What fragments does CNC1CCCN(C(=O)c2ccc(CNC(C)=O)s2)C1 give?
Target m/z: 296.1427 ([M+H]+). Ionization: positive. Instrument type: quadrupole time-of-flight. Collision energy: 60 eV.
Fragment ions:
78.034 : 0.53 C5H4N+
84.081 : 0.02 C5H10N+
85.011 : 0.04 C4H5S+
94.996 : 0.03 C5H3S+
96.003 : 0.04 C5H4S+
97.011 : 0.03 C5H5S+
110.990 : 0.27 C5H3OS+
112.022 : 1.00 C5H6NS+
140.017 : 0.03 C6H6NOS+
182.028 : 0.04 C8H8NO2S+
Collision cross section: 171.0
